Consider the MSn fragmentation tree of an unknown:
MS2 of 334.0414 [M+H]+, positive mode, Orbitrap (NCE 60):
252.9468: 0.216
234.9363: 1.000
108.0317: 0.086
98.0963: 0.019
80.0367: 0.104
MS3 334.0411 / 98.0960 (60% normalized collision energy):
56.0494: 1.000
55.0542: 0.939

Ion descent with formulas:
C11H17IN3O+, minus C5H5IN2O gives C6H12N+
Which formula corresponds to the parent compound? C11H16IN3O. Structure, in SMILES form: Cn1cc(I)c(C(=O)N2CCCCCC2)n1. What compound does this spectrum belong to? 1-[(4-iodo-1-methyl-1H-pyrazol-3-yl)carbonyl]azepane.
